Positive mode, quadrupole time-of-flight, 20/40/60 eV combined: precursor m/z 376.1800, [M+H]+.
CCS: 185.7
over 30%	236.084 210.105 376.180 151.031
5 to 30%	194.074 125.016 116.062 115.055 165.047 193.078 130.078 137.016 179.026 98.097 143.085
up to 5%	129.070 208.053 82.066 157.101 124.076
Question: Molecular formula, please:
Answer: C20H26ClN3O2
Question: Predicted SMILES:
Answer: Cc1noc(C)c1CCNC(=O)N1CCC(C)(c2ccc(Cl)cc2)CC1
